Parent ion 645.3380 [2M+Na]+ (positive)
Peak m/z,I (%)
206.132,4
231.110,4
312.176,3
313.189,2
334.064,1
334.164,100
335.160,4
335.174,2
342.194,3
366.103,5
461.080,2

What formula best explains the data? C17H21N5O
Substructures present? amide, piperidine, pyrimidine
Annotation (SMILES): Nc1nccc(C2CCCN(C(=O)c3cc[nH]c3C3CC3)C2)n1
Which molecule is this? 4-[1-(2-cyclopropyl-1H-pyrrole-3-carbonyl)piperidin-3-yl]pyrimidin-2-amine
MS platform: Bruker timsTOF Pro 2
Collision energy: stepped 20/40/60 eV
Collision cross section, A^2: 245.7
